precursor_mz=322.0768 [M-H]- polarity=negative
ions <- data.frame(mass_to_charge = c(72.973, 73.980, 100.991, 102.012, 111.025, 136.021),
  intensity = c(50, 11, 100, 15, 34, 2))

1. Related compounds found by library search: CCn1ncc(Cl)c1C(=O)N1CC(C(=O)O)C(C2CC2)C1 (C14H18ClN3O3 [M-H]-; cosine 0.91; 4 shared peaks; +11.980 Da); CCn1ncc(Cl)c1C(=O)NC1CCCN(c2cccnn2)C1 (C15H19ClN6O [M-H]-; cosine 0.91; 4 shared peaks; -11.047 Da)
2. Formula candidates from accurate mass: C15H15ClFN3O2 (+1.2 ppm), C7H20Cl2FN7S (-6.6 ppm), C12H15F2NO7 (+7.5 ppm), C13H14ClF4N3 (+8.8 ppm); 63 CHNOPSFCl formulas within 10 ppm
3. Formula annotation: C15H15ClFN3O2
4. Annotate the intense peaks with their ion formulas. 111.025 C6H4FO-; 100.991 C3H2ClN2-
5. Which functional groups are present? amide; benzene ring; pyrazole; aryl fluoride; aryl chloride
6. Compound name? 4-chloro-1-ethyl-N-(6-fluoro-3,4-dihydro-2H-1-benzopyran-4-yl)-1H-pyrazole-5-carboxamide
7. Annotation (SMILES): CCn1ncc(Cl)c1C(=O)NC1CCOc2ccc(F)cc21
8. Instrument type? Bruker timsTOF Pro 2
9. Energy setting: 60 eV
10. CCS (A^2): 170.2
